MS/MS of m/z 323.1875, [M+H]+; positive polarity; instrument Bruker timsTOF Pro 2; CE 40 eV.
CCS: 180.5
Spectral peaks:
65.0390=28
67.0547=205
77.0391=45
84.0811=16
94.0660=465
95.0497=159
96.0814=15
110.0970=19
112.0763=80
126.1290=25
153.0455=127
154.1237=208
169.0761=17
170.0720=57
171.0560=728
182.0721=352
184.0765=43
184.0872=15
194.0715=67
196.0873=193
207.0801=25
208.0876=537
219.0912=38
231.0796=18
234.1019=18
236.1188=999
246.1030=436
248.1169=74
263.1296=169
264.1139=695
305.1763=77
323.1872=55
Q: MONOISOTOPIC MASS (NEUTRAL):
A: 322.1794
Q: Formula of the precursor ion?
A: C19H23N4O+
Q: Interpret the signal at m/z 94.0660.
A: C6H8N+
Q: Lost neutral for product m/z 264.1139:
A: C3H9N
Q: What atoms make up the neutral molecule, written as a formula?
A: C19H22N4O
Q: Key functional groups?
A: amide; aniline nitrogen; nitrile; benzene ring; pyridine; piperidine
Q: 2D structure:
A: CCCNC(=O)C1CCCN(c2cc(C#N)c3ccccc3n2)C1
